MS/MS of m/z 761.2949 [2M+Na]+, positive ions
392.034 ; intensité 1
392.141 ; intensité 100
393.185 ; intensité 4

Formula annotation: C17H24FN3O3S. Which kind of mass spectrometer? Bruker timsTOF Pro 2. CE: 40 eV. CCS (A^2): 255.7.
